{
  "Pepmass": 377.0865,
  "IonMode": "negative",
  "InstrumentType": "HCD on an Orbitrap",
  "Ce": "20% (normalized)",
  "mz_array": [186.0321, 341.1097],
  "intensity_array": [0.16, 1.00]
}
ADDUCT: [M+Cl]-
CANDIDATE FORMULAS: C16H23ClN2O2S (+0.6 ppm), C22H15FN2O (+0.8 ppm), C8H18F4N4O6 (+2.5 ppm); 39 CHNOPSFCl formulas within 5 ppm
FORMULA: C16H23ClN2O2S
FRAGMENTS: 341.1097 C16H22ClN2O2S-, 186.0321 C8H9ClNO2-
GROUPS: methoxy; aniline nitrogen; benzene ring; aryl chloride
NAME: N-(4-chloro-2,5-dimethoxyphenyl)-N'-cycloheptylthiourea
SMILES: C(=S)(Nc1cc(OC)c(Cl)cc1OC)NC1CCCCCC1
